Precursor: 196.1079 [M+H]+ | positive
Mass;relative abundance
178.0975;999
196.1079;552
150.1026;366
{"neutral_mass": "195.1008", "formula": "C9H13N3O2", "neutral_losses": "H2O (water) to 178.0975, CH2O2 (formic acid (or H2O + CO)) to 150.1026", "smiles": "O=C(O)C1CCC(c2ncn[nH]2)CC1", "instrument": "Orbitrap ID-X", "collision_energy": "NCE 20"}
